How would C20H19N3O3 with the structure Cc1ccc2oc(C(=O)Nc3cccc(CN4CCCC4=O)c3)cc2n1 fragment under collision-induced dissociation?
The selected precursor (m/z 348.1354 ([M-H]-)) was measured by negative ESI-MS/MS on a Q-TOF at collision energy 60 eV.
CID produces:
strong (>30%): 132.0456 [C8H6NO-]
medium (5-30%): 90.0346 [C6H4N-] 131.0376 [C8H5NO-]
Collision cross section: 195.9
